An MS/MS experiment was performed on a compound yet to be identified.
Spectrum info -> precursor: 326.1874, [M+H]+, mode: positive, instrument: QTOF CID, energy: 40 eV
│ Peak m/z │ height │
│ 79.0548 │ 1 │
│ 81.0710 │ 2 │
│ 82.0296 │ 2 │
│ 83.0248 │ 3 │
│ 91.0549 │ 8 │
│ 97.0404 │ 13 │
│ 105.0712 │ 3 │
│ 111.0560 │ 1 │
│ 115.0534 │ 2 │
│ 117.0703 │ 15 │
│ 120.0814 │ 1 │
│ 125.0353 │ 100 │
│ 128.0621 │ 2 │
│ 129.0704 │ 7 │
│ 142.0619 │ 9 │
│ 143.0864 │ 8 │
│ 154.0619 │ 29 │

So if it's [M+H]+, the molecule itself is 326.1874 - 1.0073 = 325.1801 Da.
How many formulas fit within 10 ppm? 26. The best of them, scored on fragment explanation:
C16H24FN3O3 -0.1 ppm, 99%
C19H23N3O2 +3.4 ppm, 99%
C16H27N3O2S -7.0 ppm, 99%
Result: C19H23N3O2 (+3.4 ppm, RDBE 10). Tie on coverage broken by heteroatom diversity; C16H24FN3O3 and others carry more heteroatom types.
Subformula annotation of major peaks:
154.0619 C6H8N3O2+, loss of C13H16
143.0864 C11H11+, loss of C8H13N3O2
142.0619 C5H8N3O2+, loss of C14H16
125.0353 C5H5N2O2+, loss of C14H19N
117.0703 C9H9+, loss of C10H15N3O2
97.0404 C4H5N2O+, loss of C15H19NO
91.0549 C7H7+, loss of C12H17N3O2; benzyl/tropylium
Rough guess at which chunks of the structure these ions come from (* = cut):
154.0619 *CN(*)C(=O)Cc1nnc(C)o1
142.0619 *N(*)C(=O)Cc1nnc(C)o1
125.0353 *C(=O)Cc1nnc(C)o1
97.0404 *Cc1nnc(C)o1
Our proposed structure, Cc1nnc(CC(=O)N2CC3(CCCCC3)C2c2ccccc2)o1, matches the formula C19H23N3O2.
